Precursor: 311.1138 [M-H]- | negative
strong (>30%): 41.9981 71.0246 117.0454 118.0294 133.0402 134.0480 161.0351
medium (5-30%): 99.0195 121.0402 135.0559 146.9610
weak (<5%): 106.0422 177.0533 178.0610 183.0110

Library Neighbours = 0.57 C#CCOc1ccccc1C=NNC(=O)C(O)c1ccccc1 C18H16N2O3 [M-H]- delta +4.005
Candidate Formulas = C10H17N8O2P (-0.4 ppm), C12H20F3N2O2P (-1.2 ppm), C16H16N4O3 (-3.7 ppm), C16H21FO3S (+4.9 ppm); 23 CHNOPSFCl formulas within 5 ppm
Formula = C16H16N4O3
Fragments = 133.0402 C7H5N2O-; 117.0454 C7H5N2-; 41.9981 CNO-
Smiles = COc1ccc(C=NNC(=O)CNC(=O)c2ccncc2)cc1
Instrument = Orbitrap ID-X
Collision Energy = 60% (normalized)
